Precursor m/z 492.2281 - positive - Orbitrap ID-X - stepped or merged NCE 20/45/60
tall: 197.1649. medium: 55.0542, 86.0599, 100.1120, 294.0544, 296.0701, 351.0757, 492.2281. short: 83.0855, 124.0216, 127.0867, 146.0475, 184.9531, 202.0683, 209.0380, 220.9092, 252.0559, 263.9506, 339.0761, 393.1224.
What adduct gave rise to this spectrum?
[M+H]+
Molecular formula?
C23H33N5O5S
Class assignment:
Benzenesulfonamides
Proposed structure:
CC(CCNC(=O)c1nnc(-c2ccc(S(=O)(=O)N3CCOCC3)cc2)o1)N1CCCCCC1
Name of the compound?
N-[3-(AZEPAN-1-YL)BUTYL]-5-[4-(MORPHOLINE-4-SULFONYL)PHENYL]-1,3,4-OXADIAZOLE-2-CARBOXAMIDE
